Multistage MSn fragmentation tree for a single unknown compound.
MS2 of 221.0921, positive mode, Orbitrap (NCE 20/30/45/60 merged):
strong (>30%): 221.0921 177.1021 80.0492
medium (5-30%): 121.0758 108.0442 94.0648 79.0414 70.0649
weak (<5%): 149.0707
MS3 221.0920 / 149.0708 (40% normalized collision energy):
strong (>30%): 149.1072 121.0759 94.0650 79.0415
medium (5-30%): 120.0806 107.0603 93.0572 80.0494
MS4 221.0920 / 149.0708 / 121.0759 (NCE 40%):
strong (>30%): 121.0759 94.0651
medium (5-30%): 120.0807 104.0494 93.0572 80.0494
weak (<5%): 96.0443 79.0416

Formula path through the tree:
C11H13N2O3+, minus C3H4O2 gives C8H9N2O+, minus CO gives C7H9N2+
- What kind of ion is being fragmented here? [M+H]+
- Neutral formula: C11H12N2O3
- Annotation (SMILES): C(=O)(O)C1CCCN1C(=O)c1ccncc1
- Name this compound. 1-(pyridine-4-carbonyl)pyrrolidine-2-carboxylic acid
